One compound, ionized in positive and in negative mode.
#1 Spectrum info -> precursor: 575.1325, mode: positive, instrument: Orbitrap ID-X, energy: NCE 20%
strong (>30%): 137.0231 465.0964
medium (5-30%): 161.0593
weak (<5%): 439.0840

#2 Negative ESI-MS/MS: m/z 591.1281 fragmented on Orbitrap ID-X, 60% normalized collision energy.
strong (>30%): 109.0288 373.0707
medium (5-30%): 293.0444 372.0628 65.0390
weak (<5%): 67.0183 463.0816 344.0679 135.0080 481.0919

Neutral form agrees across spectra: 592.1358 from 575.1325 as [M+H-H2O]+, 592.1354 from 591.1281 as [M-H]-.
formula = C34H24O10
fragments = from the [M-H]- precursor, 373.0707 C22H13O6-; 372.0628 C22H12O6-; 293.0444 C17H9O5-; 109.0288 C6H5O2-; 65.0390 C5H5-
smiles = CC12CC(c3ccc(O)cc3O1)C13OC1(c1ccc(O)cc1O)Oc1cc(-c4cc5ccc(O)cc5o4)cc(O)c1C3C2=O
name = Mulberrofuran q
